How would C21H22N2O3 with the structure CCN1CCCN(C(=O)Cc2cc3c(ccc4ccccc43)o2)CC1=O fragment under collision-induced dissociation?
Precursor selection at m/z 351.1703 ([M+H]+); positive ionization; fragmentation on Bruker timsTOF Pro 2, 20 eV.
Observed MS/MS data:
high (over 30%) | 143.1190	209.0604
mid (5 to 30%) | 115.1238	351.1713
low (up to 5%) | 181.0663
